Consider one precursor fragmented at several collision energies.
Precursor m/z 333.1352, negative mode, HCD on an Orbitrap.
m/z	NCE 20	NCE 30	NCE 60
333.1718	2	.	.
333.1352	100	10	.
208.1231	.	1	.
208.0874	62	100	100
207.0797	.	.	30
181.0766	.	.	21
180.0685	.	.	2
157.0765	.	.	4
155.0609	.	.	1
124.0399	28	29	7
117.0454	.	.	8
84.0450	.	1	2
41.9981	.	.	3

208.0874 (C13H10N3-) becomes the base peak at high energy, while 333.1352 (C19H17N4O2-) holds that role at low energy.
Q: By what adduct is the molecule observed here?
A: [M-H]-
Q: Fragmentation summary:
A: 208.0874 C13H10N3-, 207.0797 C13H9N3-, 124.0399 C6H6NO2-
Q: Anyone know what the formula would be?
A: C19H18N4O2
Q: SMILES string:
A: O=C(CNC(=O)C1CC1)Nc1ccc(-n2cnc3ccccc32)cc1
